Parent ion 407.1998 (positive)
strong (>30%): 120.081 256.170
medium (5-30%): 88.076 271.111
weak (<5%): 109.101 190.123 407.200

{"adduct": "[M+H]+", "neutral_mass": "406.1926", "formula": "C21H30N2O4S", "precursor_ion": "C21H31N2O4S+", "fragments": "256.170 C17H22NO+; 120.081 C8H10N+; 88.076 C4H10NO+", "smiles": "O=C(CC1CC2CCC1C2)NCc1ccccc1CS(=O)(=O)N1CCOCC1", "instrument": "Orbitrap ID-X", "collision_energy": "NCE 20%"}
